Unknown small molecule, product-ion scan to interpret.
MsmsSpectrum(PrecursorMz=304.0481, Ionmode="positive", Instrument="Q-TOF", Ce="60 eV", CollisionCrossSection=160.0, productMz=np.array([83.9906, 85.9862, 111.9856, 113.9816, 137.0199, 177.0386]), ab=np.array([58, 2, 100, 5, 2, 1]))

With [M+H]+ as the ion type, we get M = 304.0481 - 1.0073 = 303.0408.
Note: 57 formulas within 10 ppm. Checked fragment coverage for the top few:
C12H12ClF2N3S -0.1 ppm, 100%
C10H8F3N5OS +2.2 ppm, 100%
C9H7F2N5O5 -2.3 ppm, 100%
C10H11F2N5S2 -5.2 ppm, 100%
C13H7F2N5S +5.9 ppm, 100%
Both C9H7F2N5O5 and C10H8F3N5OS rationalize the MS/MS pattern to the same extent, and the correct formula is C10H8F3N5OS (+2.2 ppm, RDBE 8).
My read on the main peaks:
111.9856 C4H2NOS+, loss of C6H7F3N4
83.9906 C3H2NS+, loss of C7H7F3N4O
Formula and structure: C10H8F3N5OS; O=C(c1cscn1)N1CCn2c(nnc2C(F)(F)F)C1
